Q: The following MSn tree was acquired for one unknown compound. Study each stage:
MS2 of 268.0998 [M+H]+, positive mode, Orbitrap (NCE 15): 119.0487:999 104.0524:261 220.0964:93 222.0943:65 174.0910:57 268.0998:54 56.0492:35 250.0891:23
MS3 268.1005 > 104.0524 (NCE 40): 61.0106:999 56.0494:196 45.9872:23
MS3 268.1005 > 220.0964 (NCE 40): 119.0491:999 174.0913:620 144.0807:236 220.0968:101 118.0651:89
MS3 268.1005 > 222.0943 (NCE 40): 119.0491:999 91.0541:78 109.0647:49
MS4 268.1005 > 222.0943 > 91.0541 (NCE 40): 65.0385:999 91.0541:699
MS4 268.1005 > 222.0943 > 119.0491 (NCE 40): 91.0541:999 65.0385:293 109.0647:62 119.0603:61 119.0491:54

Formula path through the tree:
C13H18NO3S+ -(C9H8O3)-> C4H10NS+
C13H18NO3S+ -(CH4S)-> C12H14NO3+
C13H18NO3S+ -(CH2O2)-> C12H16NOS+ -(C5H9NOS)-> C7H7+
C13H18NO3S+ -(CH2O2)-> C12H16NOS+ -(C4H9NS)-> C8H7O+
FORMULA: C13H17NO3S
SMILES: CSCCC(NC(=O)c1ccc(C)cc1)C(=O)O
NAME: methyl-N-(4-methylbenzoyl)homocysteine
